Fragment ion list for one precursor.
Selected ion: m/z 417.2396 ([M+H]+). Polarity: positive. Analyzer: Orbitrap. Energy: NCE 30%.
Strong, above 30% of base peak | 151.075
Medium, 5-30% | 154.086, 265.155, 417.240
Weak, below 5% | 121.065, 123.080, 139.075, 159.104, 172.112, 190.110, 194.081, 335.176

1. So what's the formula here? C23H32N2O5
2. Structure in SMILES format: COc1ccc(OC)c(COCC(O)CN2CCN(c3ccccc3OC)CC2)c1
